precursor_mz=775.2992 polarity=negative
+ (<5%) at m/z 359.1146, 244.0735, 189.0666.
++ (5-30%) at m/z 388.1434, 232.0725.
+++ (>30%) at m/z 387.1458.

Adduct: [2M-H]-
Formula: C22H20N4O3
Fragments: 387.1458 C22H19N4O3-, 232.0725 C11H10N3O3-
Rdbe: 15
Smiles: CCn1c(=O)[nH]c2cc(C(=O)NCCc3ccc4ccccc4n3)ccc2c1=O
Name: 3-ethyl-2,4-dioxo-N-[2-(quinolin-2-yl)ethyl]-1,2,3,4-tetrahydroquinazoline-7-carboxamide
Instrument: Bruker timsTOF Pro 2
Collision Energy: 60 eV
Ccs: 257.2
